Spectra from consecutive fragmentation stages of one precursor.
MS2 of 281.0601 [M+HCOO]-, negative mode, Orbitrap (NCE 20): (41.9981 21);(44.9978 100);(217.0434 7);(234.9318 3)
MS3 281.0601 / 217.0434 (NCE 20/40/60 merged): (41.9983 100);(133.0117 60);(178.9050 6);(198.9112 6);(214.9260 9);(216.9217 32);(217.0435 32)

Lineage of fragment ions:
C12H13N2O4S-, minus CH4O3 gives C11H9N2OS-
Formula	C11H12N2O2S
Class	Organoheterocyclic compounds > Benzothiophenes > 1-benzothiophenes
Smiles	CC(c1cc2ccccc2s1)N(O)C(N)=O
Name	Zileuton
